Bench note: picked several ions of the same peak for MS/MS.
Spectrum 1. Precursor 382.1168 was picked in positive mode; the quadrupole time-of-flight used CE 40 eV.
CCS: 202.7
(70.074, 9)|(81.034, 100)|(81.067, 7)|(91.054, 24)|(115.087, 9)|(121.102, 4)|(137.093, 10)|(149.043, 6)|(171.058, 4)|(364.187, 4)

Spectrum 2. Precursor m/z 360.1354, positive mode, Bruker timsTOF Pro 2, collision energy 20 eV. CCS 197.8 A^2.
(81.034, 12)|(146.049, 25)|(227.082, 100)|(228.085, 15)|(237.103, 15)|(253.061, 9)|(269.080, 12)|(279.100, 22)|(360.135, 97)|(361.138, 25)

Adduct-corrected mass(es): 359.1276 from 382.1168 as [M+Na]+, 359.1281 from 360.1354 as [M+H]+.
Chemical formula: C21H17N3O3
For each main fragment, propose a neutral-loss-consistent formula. from the [M+H]+ precursor, 269.080 C14H11N3O3+, 253.061 C14H9N2O3+, 237.103 C15H13N2O+, 146.049 C8H6N2O+, 81.034 C5H5O+
Annotation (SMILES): O=C(c1cc(-c2ccncc2)on1)N(Cc1ccccc1)Cc1ccco1
